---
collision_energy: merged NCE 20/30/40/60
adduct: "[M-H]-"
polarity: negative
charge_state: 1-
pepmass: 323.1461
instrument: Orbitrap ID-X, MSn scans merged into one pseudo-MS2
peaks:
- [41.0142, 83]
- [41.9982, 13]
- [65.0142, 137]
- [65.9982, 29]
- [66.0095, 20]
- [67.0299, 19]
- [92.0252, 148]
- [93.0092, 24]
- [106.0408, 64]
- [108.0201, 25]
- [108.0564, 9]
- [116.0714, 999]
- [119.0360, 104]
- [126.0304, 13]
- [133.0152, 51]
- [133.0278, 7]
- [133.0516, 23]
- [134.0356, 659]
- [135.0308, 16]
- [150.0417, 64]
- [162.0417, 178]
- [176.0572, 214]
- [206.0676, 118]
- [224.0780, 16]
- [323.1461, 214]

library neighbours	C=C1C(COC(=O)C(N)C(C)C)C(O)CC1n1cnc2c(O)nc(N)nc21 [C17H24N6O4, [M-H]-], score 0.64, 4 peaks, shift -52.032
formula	C13H20N6O4
fragments	206.0676 C8H8N5O2-; 176.0572 C7H6N5O-; 162.0417 C6H4N5O-; 134.0356 C6H4N3O-; 116.0714 C5H10NO2-
class	Amino acids, peptides, and analogues
groups	ester, primary amine, imidazole, pyrimidine
smiles	CC(C)C(N)C(=O)OCCOCn1cnc2c(=O)nc(N)[nH]c21
name	Valacyclovir
